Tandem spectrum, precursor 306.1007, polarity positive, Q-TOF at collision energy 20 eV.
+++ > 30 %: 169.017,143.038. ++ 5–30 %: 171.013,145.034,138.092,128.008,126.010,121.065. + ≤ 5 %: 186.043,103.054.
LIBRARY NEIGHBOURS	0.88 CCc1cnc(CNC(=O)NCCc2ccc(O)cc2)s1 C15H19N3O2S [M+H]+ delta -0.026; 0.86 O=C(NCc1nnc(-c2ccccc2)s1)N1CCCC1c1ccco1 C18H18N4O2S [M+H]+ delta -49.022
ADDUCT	[M+H]+
FORMULA	C15H16ClN3O2
SMILES	O=C(NCc1ccc(Cl)cn1)NC(CO)c1ccccc1
